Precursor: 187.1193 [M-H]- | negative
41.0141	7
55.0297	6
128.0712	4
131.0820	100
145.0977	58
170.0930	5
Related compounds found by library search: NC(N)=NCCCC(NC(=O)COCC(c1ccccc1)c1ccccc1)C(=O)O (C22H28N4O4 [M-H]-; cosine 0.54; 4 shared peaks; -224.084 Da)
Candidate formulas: C7H16N4O2 (-4.0 ppm)
Determine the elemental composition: C7H16N4O2
Assign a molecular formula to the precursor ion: C7H15N4O2-
Main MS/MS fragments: 131.0820 C5H11N2O2-; 55.0297 C2H3N2-; 41.0141 CHN2-
Instrument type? Orbitrap ID-X
Which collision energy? NCE 30%
